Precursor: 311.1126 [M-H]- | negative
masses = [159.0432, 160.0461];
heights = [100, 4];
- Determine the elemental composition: C14H15F3N4O
- double_bond_equivalents: 8
- Structure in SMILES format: Cc1nnc(CNC(=O)Cc2cccc(C(F)(F)F)c2)n1C
- What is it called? N-[(4,5-dimethyl-4H-1,2,4-triazol-3-yl)methyl]-2-[3-(trifluoromethyl)phenyl]acetamide
- MS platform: Bruker timsTOF Pro 2
- CE: 40 eV
- CCS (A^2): 170.4
